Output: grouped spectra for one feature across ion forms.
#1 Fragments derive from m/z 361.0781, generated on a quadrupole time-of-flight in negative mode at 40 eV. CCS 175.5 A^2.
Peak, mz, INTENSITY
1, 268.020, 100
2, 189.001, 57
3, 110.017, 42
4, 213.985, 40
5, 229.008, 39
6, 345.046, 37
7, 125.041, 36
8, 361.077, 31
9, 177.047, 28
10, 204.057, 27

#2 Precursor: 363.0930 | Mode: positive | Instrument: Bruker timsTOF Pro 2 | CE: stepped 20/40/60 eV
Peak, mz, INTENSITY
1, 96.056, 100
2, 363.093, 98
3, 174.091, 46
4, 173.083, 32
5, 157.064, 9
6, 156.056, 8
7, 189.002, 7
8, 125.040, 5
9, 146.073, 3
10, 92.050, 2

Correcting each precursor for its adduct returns 362.0854 from 361.0781 as [M-H]-, 362.0857 from 363.0930 as [M+H]+.
1. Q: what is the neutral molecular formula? C16H15FN4O3S
2. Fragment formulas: from the [M+H]+ precursor, 189.002 C7H6FO3S+; 156.056 C9H6N3+; 125.040 C7H6FO+
3. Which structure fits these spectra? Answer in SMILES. COc1cc(S(=O)(=O)Nc2ccnn2Cc2ccccn2)ccc1F
